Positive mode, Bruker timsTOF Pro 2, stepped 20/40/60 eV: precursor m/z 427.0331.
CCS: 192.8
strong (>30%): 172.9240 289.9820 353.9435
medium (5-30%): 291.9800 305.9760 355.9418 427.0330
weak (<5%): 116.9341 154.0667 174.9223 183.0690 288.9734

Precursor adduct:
[M+H]+
Enter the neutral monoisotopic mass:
426.0249
Composition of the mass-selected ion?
C17H20BrN2O4S+
Label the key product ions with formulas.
353.9435 C13H9BrNO4S+, 289.9820 C13H9BrNO2+, 288.9734 C13H8BrNO2+, 172.9240 C5H2BrO2+, 116.9341 C3H2Br+
What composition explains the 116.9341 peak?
C3H2Br+
List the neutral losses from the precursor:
C4H11N (diethylamine) to 353.9435
What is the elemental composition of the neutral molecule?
C17H19BrN2O4S
DBE:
9
Structural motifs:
amide, sulfonamide, benzene ring, furan, aryl bromide
Q: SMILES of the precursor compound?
CCN(CC)S(=O)(=O)c1ccc2c(c1)CCN2C(=O)c1ccc(Br)o1
